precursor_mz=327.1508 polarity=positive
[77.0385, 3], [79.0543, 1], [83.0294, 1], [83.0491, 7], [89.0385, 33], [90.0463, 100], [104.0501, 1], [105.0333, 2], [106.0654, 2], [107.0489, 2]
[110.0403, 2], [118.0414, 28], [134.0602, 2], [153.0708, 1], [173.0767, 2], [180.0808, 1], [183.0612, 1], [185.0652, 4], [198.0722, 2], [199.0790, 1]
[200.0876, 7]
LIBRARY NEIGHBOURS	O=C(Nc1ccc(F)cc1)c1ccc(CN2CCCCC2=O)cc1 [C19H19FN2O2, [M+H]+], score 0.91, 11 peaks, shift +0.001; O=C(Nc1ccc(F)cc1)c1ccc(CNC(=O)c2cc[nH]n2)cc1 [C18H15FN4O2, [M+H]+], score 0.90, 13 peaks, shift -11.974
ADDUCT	[M+H]+
NEUTRAL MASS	326.1431
FORMULA	C19H19FN2O2
PRECURSOR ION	C19H20FN2O2+
FRAGMENTS	200.0876 C13H11FN+, 118.0414 C8H6O+, 90.0463 C7H6+, 89.0385 C7H5+, 83.0491 C5H7O+
DIAGNOSTIC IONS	105.0333 = benzoyl; 77.0385 = phenyl
GROUPS	amide, benzene ring, aryl fluoride
SMILES	CC1CC1C(=O)NCc1ccc(C(=O)Nc2ccc(F)cc2)cc1
INSTRUMENT	Bruker timsTOF Pro 2
COLLISION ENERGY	60 eV
CCS	188.9
